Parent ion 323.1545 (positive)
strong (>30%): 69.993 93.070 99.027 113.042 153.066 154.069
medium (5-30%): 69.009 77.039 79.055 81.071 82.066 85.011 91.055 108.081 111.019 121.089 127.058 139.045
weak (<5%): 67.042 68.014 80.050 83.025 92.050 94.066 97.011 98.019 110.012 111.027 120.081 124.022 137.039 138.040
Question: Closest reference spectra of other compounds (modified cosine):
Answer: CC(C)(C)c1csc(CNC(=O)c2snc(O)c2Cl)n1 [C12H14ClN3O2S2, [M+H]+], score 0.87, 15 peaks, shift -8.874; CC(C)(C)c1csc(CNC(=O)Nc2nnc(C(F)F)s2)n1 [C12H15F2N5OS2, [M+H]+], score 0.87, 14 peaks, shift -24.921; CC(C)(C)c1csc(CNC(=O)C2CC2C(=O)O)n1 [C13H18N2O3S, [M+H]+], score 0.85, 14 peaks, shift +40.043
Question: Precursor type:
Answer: [M+H]+
Question: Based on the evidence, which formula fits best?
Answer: C15H22N4O2S
Question: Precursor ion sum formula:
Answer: C15H23N4O2S+
Question: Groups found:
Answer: urea, thiazole
Question: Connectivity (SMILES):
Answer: C(C)(C)c1cc(NC(=O)NCc2nc(C(C)(C)C)cs2)no1
Question: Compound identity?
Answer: 1-[(4-tert-butyl-1,3-thiazol-2-yl)methyl]-3-[5-(propan-2-yl)-1,2-oxazol-3-yl]urea
Question: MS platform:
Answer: Bruker timsTOF Pro 2
Question: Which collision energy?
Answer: 60 eV
Question: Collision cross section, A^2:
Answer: 183.5
